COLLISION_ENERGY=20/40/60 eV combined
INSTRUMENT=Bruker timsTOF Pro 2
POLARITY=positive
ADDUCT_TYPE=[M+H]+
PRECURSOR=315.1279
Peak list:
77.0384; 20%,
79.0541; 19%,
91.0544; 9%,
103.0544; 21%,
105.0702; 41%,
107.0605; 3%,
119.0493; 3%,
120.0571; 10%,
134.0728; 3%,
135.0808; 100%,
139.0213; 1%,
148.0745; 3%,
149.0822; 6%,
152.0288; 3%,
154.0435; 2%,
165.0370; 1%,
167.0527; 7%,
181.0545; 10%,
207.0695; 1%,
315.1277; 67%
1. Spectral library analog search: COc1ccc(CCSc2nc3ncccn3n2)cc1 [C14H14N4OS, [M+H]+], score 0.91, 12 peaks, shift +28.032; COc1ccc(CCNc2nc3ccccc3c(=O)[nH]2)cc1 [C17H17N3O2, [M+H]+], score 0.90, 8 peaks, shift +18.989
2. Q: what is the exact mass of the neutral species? 314.1201
3. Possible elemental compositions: C11H21F2N2O4P (-0.2 ppm), C16H18N4OS (+1.6 ppm), C9H15FN10S (+6.5 ppm), C20H20ClF (-10.0 ppm); 44 CHNOPSFCl formulas within 10 ppm
4. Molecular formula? C16H18N4OS
5. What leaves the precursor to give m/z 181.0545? C9H10O
6. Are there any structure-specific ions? 91.0544 = benzyl/tropylium; 77.0384 = phenyl
7. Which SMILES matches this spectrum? C(CSc1nc2nc(C)cc(C)n2n1)c1ccc(OC)cc1
